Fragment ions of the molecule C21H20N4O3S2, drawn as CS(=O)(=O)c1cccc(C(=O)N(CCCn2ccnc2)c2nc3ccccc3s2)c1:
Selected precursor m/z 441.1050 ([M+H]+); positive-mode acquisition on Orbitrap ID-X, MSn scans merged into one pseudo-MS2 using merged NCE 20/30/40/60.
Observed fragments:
441.1043/0.349
373.0669/0.813
183.0221/0.141
183.0108/1.000
173.0265/0.077
109.0105/0.037
107.0489/0.040
106.0411/0.029
95.0490/0.031
91.0541/0.026
79.0541/0.038
78.0463/0.036
77.0385/0.036
76.0306/0.052
75.0228/0.026
65.0384/0.082
